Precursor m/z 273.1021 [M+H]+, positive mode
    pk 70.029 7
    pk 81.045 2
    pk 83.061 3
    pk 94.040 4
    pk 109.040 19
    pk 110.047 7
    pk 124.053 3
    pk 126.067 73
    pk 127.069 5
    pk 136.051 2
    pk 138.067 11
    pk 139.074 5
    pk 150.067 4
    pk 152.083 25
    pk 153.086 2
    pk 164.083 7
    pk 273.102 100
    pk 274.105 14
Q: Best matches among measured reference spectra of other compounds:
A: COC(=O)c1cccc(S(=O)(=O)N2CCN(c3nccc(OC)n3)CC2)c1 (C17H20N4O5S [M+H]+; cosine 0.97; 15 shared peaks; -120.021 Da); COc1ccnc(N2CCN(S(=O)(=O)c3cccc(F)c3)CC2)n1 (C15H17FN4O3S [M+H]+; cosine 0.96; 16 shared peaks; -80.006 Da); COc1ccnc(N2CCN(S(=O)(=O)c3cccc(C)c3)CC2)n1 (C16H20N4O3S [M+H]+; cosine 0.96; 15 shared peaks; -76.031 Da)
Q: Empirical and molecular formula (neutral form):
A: C10H16N4O3S
Q: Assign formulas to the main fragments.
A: 164.083 C8H10N3O+, 152.083 C7H10N3O+, 138.067 C6H8N3O+, 126.067 C5H8N3O+, 109.040 C5H5N2O+
Q: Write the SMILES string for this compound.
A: O=S(C)(=O)N1CCN(c2nccc(OC)n2)CC1
Q: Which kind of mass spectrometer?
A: Bruker timsTOF Pro 2
Q: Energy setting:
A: 20/40/60 eV combined
Q: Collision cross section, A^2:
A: 151.4
